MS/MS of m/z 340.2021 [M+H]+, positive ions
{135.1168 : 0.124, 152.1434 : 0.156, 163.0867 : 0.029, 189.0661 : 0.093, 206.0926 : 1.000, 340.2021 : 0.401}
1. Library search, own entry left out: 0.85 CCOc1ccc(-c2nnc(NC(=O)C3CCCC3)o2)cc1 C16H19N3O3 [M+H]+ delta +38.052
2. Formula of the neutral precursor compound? C20H25N3O2
3. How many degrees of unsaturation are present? 10
4. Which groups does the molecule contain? lactam; urea; benzene ring
5. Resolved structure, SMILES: O=C(Nc1ccc2c(c1)C(=O)NCC2)NC1CC2CC1C1CCCC21
6. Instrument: Orbitrap ID-X
7. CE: NCE 20
